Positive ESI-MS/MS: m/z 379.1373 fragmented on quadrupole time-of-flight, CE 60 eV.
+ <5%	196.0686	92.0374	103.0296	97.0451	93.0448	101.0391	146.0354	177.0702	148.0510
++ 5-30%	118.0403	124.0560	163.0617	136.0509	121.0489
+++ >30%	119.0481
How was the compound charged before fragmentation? [M+H]+. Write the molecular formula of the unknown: C21H16F2N4O. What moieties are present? amide; benzene ring; pyridine; imidazole; aryl fluoride. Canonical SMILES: O=C(NC(Cc1cccc(F)c1)c1cccc(F)c1)c1cnc2[nH]cnc2c1.
